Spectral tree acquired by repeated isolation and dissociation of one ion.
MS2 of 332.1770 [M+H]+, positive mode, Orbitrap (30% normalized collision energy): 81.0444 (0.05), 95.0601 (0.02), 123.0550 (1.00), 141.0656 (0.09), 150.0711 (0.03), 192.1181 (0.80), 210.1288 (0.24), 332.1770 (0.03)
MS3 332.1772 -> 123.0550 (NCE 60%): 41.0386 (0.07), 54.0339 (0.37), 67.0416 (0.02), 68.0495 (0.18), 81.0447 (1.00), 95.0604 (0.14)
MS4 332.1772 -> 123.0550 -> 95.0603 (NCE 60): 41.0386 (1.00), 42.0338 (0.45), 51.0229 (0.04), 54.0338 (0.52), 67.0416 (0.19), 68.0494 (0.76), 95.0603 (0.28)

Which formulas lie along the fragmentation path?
C18H23FN3O2+ -(C12H16FNO)-> C6H7N2O+ -(CO)-> C5H7N2+
Q: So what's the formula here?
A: C18H22FN3O2
Q: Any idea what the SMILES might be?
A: c1(CCC(=O)N2CCC(O)(Cc3ccccc3F)CC2)cnc[nH]1
